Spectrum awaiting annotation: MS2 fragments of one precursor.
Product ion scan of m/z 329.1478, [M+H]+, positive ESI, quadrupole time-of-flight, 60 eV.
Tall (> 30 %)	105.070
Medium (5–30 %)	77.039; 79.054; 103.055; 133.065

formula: C16H19F3N2O2
groups: amide; lactam; benzene ring; trifluoromethyl
smiles: Cc1cccc(C)c1C(=O)N(C)C1CCN(CC(F)(F)F)C1=O
